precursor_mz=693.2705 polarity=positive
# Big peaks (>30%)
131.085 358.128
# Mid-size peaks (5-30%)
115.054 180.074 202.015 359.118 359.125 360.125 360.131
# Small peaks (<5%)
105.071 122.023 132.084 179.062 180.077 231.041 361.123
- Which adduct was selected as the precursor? [2M+Na]+
- what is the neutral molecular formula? C17H22ClN3O2
- Peak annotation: 180.077 C8H10N3O2+, 180.074 C6H11N3NaO2+, 179.062 C11H12Cl+, 131.085 C10H11+, 115.054 C9H7+
- Structure, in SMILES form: CC1CC1C(NC(=O)CN1CCCNC1=O)c1ccc(Cl)cc1
- Instrument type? Bruker timsTOF Pro 2
- CE: 60 eV
- CCS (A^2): 257.7
